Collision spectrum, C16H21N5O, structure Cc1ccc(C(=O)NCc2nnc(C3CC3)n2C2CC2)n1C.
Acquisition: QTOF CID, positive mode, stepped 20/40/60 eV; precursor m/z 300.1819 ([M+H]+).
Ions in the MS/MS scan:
m/z: 67.054; Int: 28 / m/z: 77.039; Int: 21 / m/z: 94.065; Int: 97 / m/z: 122.061; Int: 999 / m/z: 162.103; Int: 72 / m/z: 205.109; Int: 675 / m/z: 300.182; Int: 157
Collision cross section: 176.0
